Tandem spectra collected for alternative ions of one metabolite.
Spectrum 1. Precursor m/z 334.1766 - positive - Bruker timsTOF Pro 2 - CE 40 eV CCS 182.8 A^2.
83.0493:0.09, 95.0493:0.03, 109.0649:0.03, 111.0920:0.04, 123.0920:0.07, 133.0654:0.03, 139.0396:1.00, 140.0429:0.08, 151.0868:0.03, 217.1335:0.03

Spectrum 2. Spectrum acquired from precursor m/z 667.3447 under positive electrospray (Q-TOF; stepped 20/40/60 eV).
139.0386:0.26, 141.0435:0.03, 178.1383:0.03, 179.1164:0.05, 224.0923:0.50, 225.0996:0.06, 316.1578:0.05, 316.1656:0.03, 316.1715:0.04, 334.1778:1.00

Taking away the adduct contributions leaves 333.1693 from 334.1766 as [M+H]+; 333.1687 from 667.3447 as [2M+H]+.
{"formula": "C17H23N3O4", "fragments": "from the [M+H]+ precursor, 151.0868 C8H11N2O+; 139.0396 C7H7O3+; 123.0920 C7H11N2+; 111.0920 C6H11N2+; 83.0493 C5H7O+", "smiles": "Cc1cc(CO)oc1C(=O)NC1CCOC1c1c(C)nn(C)c1C", "name": "5-(hydroxymethyl)-3-methyl-N-[(2R,3S)-2-(1,3,5-trimethyl-1H-pyrazol-4-yl)oxolan-3-yl]furan-2-carboxamide"}
